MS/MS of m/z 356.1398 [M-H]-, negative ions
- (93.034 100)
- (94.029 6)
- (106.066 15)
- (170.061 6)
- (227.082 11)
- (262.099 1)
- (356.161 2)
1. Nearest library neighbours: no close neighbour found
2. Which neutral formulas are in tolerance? C13H25ClFN3O5 (+1.1 ppm), C22H19N3O2 (-1.8 ppm), C13H21FN7O2P (-2.1 ppm), C12H28N3O5PS (-4.6 ppm), C14H26ClF2N3OS (+4.9 ppm); 35 CHNOPSFCl formulas within 5 ppm
3. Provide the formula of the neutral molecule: C22H19N3O2
4. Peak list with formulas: 227.082 C13H11N2O2-, 170.061 C11H8NO-, 94.029 C5H4NO-, 93.034 C6H5O-
5. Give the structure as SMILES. CN(Cc1cc2ccccc2[nH]1)C(=O)c1cnccc1Oc1ccccc1
6. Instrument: Orbitrap ID-X
7. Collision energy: merged NCE 15/20/60
